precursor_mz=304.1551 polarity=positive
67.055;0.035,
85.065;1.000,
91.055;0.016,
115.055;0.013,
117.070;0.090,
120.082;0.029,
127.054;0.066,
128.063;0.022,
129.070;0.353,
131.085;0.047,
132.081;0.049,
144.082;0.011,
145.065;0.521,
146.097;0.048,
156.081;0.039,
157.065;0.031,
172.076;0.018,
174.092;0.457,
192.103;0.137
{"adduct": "[M+H]+", "candidate_formulas": "C9H23ClFN5O3 (+1.6 ppm), C17H21NO4 (+2.5 ppm), C11H23F2NO6 (-5.0 ppm), C11H22N5O3P (+5.9 ppm), C10H18FN7O3 (+7.6 ppm); 23 CHNOPSFCl formulas within 10 ppm", "formula": "C17H21NO4", "smiles": "O=C(O)C1CN(C(=O)C2CCCCO2)CC1c1ccccc1", "name": "rac-(3R,4R)-1-(oxane-2-carbonyl)-4-phenylpyrrolidine-3-carboxylic acid", "instrument": "Bruker timsTOF Pro 2", "collision_energy": "40 eV", "ccs": "171.4"}
